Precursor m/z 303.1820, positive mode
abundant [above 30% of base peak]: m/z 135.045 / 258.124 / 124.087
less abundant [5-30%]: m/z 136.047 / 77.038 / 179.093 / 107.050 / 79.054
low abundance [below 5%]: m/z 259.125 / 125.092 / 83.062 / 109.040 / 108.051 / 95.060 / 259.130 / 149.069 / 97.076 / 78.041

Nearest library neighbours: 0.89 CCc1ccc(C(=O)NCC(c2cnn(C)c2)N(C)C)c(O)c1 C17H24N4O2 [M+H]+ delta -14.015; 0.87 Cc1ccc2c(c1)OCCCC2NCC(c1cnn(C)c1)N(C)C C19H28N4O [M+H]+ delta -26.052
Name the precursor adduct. [M+H]+
Candidate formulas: C16H22N4O2 (+1.5 ppm), C14H21F3N4 (+9.6 ppm), C13H26N4O2S (-9.7 ppm); 16 CHNOPSFCl formulas within 10 ppm
Deduce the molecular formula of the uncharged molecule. C16H22N4O2
What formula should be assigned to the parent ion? C16H23N4O2+
Candidate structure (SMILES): Cc1ccc(C(=O)NCC(c2cnn(C)c2)N(C)C)c(O)c1
MS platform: Bruker timsTOF Pro 2
Collision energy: stepped 20/40/60 eV
CCS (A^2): 175.1
